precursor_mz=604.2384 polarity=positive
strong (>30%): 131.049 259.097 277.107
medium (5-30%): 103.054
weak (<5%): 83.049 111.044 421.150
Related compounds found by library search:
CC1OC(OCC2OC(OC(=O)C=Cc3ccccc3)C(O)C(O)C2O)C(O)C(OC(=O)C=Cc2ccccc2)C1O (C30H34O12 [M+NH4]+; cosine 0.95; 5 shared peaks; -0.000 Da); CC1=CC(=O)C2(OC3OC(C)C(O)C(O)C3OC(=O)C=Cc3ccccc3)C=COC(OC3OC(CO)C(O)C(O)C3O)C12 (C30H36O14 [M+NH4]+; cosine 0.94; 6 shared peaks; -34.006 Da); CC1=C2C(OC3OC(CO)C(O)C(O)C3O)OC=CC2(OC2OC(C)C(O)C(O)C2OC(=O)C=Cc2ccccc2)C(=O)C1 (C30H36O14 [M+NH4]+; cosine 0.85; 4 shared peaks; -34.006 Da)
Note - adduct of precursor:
[M+NH4]+
Candidate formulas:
C30H34O12 (-0.8 ppm), C23H31FN6O11 (+1.9 ppm), C25H36FN4O7PS (+3.3 ppm); 351 CHNOPSFCl formulas within 5 ppm
Candidate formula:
C30H34O12
What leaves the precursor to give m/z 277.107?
C15H21NO7
Structure, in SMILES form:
CC1OC(OCC2OC(OC(=O)C=Cc3ccccc3)C(O)C(O)C2O)C(OC(=O)C=Cc2ccccc2)C(O)C1O
Instrument:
Orbitrap ID-X
Energy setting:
stepped or merged NCE 15/20/60
